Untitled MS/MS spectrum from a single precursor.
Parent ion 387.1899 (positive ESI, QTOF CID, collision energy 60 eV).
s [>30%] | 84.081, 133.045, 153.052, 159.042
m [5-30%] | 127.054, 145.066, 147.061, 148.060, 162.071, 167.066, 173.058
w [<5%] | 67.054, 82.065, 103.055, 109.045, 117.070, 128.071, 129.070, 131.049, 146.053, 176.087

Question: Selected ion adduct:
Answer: [M+H]+
Question: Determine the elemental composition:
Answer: C19H25F3N2O3
Question: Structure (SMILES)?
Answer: CC(CC(=O)N1CCC(N(C)CC(=O)O)CC1)c1ccccc1C(F)(F)F
